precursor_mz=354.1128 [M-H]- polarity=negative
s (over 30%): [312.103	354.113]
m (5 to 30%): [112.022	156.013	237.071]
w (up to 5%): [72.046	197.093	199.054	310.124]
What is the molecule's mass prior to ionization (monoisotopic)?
355.1202
Which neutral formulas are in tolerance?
C15H21N3O5S (-0.3 ppm), C16H17N7OS (-4.1 ppm), C18H23ClFNOS (+7.8 ppm), C12H25N3O5S2 (-9.8 ppm); 84 CHNOPSFCl formulas within 10 ppm
Give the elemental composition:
C15H21N3O5S
Annotated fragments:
312.103 C13H18N3O4S-, 237.071 C11H13N2O2S-, 197.093 C9H13N2O3-, 112.022 C5H6NS-, 72.046 C3H6NO-
Functional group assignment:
carboxylic acid; amide; morpholine; thiazole
Title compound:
2-(N-{[4-(2,4-dimethyl-1,3-thiazole-5-carbonyl)morpholin-2-yl]methyl}acetamido)acetic acid
Which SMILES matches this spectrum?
O1CCN(C(=O)c2sc(C)nc2C)CC1CN(CC(=O)O)C(C)=O
Which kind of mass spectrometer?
Bruker timsTOF Pro 2
Energy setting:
20 eV
Collision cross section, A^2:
177.1
